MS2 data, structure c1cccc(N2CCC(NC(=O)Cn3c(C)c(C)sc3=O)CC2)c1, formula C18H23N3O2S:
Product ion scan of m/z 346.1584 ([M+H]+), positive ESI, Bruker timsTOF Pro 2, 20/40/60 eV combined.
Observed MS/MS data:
77.039 3 C6H5+
87.027 4
104.050 4 C7H6N+
106.066 10 C7H8N+
114.038 26 C5H8NS+
118.065 2 C8H8N+
132.081 7 C9H10N+
142.033 23 C6H8NOS+
158.097 3 C11H12N+
160.113 41 C11H14N+
170.028 17 C7H8NO2S+
346.159 100 C18H24N3O2S+
CCS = 181.3
